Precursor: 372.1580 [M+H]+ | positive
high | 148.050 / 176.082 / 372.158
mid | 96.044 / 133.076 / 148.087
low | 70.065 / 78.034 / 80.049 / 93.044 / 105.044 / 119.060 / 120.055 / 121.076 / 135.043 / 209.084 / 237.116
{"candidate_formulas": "C19H22ClN5O (-1.5 ppm), C14H19F2N7O3 (-2.7 ppm), C15H31FNO2PS2 (-2.9 ppm), C12H18F5N7O (+3.8 ppm), C13H27Cl2N5O3 (+4.4 ppm); 39 CHNOPSFCl formulas within 5 ppm", "formula": "C19H22ClN5O", "fragments": "176.082 C9H10N3O+; 148.087 C8H10N3+; 148.050 C7H6N3O+; 133.076 C8H9N2+", "smiles": "O=c1n(CCCN2CCN(c3cccc(Cl)c3)CC2)nc2ccccn12", "name": "trazodone", "instrument": "Orbitrap ID-X", "collision_energy": "NCE 20/45/60 merged"}
